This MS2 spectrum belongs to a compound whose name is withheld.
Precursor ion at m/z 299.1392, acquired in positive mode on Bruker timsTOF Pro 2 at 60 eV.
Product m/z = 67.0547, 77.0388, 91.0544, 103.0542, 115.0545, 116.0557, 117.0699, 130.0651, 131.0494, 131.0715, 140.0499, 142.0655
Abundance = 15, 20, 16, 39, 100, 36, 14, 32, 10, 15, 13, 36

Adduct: [M+H]+
Formula: C17H18N2O3
Smiles: N#CC1(C(=O)N2CCc3ccc(C(=O)O)cc3C2)CCCC1
